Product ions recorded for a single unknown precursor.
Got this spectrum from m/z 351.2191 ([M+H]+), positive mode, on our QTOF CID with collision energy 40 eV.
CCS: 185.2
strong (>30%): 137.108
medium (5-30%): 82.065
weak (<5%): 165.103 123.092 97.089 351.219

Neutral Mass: 350.2107
Precursor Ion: C21H27N4O+
Fragments: 165.103 C9H13N2O+, 137.108 C8H13N2+, 123.092 C7H11N2+, 82.065 C5H8N+
Formula: C21H26N4O
Rdbe: 11
Groups: amide, nitrile, benzene ring, pyrrolidine, pyrazole
Smiles: Cc1nn(C)c(C)c1C(C)C(=O)N1CCCC1C(C#N)c1ccccc1
